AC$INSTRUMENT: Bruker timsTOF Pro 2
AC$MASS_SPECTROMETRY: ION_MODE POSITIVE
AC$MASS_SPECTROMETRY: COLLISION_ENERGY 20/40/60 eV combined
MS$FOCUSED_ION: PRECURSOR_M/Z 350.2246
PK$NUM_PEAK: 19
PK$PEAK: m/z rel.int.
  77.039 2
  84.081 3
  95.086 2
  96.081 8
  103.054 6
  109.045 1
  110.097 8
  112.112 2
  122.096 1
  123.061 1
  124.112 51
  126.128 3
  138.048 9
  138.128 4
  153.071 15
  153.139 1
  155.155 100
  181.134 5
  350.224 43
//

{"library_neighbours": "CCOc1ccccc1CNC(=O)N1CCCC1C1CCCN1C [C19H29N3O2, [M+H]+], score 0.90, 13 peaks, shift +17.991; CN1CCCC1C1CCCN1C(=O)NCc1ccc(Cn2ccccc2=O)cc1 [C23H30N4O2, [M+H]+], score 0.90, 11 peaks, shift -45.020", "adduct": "[M+H]+", "neutral_mass": "349.2166", "candidate_formulas": "C16H29F2N3O3 (-1.1 ppm), C19H28FN3O2 (+2.2 ppm), C17H33FNO3P (-2.5 ppm), C19H31N3OS (-4.2 ppm), C22H27N3O (+5.5 ppm); 23 CHNOPSFCl formulas within 10 ppm", "formula": "C19H28FN3O2", "rdbe": "7", "smiles": "COc1ccc(F)cc1C(C)NC(=O)N1CCCC1C1CCCN1C"}
